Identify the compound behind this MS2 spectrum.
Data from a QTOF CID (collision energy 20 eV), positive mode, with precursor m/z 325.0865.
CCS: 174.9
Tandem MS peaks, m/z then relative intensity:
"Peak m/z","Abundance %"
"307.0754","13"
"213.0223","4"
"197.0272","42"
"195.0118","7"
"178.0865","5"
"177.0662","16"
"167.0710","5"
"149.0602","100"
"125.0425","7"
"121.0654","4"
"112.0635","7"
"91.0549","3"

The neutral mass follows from [M+H]+ as 325.0865 - 1.0073 = 324.0792 Da.
Note: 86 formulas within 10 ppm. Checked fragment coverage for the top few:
C15H12N6OS -0.3 ppm, 100%
C14H14ClFN4O2 +0.9 ppm, 97%
C13H14FN4O3P +1.4 ppm, 97%
C12H10F2N6O3 +3.0 ppm, 100%
C14H16N2O5S +3.8 ppm, 100%
Both C14H16N2O5S and C15H12N6OS annotate the same product ions, yet the formula is C14H16N2O5S (+3.8 ppm, RDBE 8).
Fragment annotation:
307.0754 C14H15N2O4S+, loss of water (H2O)
197.0272 C9H9O3S+, loss of C5H8N2O2
195.0118 C9H7O3S+, loss of C5H10N2O2
149.0602 C9H9O2+, loss of C5H8N2O3S
125.0425 C7H9S+, loss of C7H8N2O5
Give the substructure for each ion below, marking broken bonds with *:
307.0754 *C(=O)c1cc(C)c(C)c(S(=O)(=O)Nc2cnoc2CC)c1
197.0272 *C(=O)c1cc(C)c(C)c(S(*)(=O)=O)c1
195.0118 *C(=O)c1cc(C)c(C)c(S(*)(=O)=O)c1
149.0602 *c1cc(C(=O)O)cc(C)c1C
Best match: CCc1oncc1NS(=O)(=O)c1cc(C(=O)O)cc(C)c1C [C14H16N2O5S]
